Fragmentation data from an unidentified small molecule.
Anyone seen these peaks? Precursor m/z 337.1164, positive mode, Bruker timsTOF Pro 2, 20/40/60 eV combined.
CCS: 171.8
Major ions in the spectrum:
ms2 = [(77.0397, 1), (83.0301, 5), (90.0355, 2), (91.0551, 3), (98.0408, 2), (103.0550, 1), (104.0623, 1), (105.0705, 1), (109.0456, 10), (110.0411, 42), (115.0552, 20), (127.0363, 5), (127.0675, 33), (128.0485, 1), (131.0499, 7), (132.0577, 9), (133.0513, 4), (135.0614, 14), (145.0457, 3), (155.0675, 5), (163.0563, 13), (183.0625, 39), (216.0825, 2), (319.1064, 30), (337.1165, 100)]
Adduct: [M+H]+
Precursor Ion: C17H16F3N2O2+
Formula: C17H15F3N2O2
Rdbe: 10
Groups: amide, benzene ring, pyridine, aryl fluoride
Smiles: O=C(NCc1ncccc1F)C1Cc2ccccc2OC1C(F)F
